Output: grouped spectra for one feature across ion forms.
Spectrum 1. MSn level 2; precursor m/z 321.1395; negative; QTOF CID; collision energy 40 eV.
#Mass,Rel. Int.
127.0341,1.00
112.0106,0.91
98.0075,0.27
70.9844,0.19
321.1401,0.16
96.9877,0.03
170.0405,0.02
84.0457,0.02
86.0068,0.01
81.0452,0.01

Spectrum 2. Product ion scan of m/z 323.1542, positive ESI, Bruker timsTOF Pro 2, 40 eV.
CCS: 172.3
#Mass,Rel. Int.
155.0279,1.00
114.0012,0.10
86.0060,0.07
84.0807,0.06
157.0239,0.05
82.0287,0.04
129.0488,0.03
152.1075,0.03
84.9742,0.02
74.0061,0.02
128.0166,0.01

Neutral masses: 322.1468 from 321.1395 as [M-H]-; 322.1469 from 323.1542 as [M+H]+.
Which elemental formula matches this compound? C15H22N4O2S
What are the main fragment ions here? from the [M-H]- precursor, 127.0341 C5H7N2S-; 112.0106 C4H4N2S-; 98.0075 C4H4NS-
Give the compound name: N-(1-cyclopropanecarbonylpiperidin-4-yl)-3-methyl-5-(methylamino)-1,2-thiazole-4-carboxamide
Inferred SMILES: CNc1snc(C)c1C(=O)NC1CCN(C(=O)C2CC2)CC1
